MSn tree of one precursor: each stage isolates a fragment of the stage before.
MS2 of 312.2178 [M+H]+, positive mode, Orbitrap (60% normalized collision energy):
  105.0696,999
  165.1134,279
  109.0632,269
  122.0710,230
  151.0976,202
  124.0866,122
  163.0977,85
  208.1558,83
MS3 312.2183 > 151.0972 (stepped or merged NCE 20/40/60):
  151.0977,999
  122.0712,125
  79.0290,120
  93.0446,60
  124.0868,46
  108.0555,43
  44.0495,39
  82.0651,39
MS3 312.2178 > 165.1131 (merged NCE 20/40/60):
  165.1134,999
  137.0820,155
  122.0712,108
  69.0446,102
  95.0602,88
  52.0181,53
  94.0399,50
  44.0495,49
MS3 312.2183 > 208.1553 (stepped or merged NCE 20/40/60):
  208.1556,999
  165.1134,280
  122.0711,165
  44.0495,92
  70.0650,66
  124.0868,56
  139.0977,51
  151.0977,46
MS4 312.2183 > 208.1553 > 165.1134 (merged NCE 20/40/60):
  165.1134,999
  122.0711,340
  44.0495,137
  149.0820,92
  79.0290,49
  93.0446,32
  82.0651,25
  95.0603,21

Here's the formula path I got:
C18H26N5+ -(C11H15N)-> C7H11N4+
C18H26N5+ -(C10H13N)-> C8H13N4+
C18H26N5+ -(C8H8)-> C10H18N5+ -(C2H5N)-> C8H13N4+
- Anyone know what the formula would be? C18H25N5
- Record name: N,N-dimethyl-6-[4-(1-phenylethyl)piperazin-1-yl]pyridazin-3-amine
- Annotation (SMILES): CC(c1ccccc1)N1CCN(c2ccc(N(C)C)nn2)CC1
